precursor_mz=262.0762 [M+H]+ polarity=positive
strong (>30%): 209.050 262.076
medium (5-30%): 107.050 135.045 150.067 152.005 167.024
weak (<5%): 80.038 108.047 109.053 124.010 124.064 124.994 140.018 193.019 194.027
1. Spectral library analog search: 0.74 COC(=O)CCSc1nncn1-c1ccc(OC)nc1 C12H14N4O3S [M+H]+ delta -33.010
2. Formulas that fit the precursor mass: C6H14F2N3O4P (-0.3 ppm), C11H11N5OS (+1.9 ppm), C10H13ClFN3O2 (+3.4 ppm), C8H9F2N5O3 (+6.0 ppm), C7H17ClFN3O2S (-9.5 ppm); 25 CHNOPSFCl formulas within 10 ppm
3. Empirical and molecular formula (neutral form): C11H11N5OS
4. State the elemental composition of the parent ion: C11H12N5OS+
5. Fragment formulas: 209.050 C8H9N4OS+, 194.027 C7H6N4OS+, 193.019 C7H5N4OS+
6. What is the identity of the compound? 3-{[4-(6-methoxypyridin-3-yl)-4H-1,2,4-triazol-3-yl]sulfanyl}propanenitrile
7. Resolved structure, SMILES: COc1ccc(-n2cnnc2SCCC#N)cn1
8. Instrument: Bruker timsTOF Pro 2
9. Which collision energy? stepped 20/40/60 eV
10. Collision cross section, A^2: 159.3
